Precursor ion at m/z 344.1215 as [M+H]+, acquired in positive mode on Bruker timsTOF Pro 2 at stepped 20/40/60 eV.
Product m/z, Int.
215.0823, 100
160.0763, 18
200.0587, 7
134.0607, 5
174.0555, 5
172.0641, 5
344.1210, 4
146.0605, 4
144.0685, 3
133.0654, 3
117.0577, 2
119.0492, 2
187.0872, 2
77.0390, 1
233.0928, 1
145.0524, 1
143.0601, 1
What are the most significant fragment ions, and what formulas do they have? 215.0823 C12H11N2O2+, 200.0587 C11H8N2O2+, 144.0685 C9H8N2+. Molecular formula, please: C18H15F2N3O2. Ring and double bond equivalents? 12. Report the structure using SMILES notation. c1ccc(-c2nc(C(=O)Nc3ccc(F)cc3F)c(C)[nH]2)cc1OC.
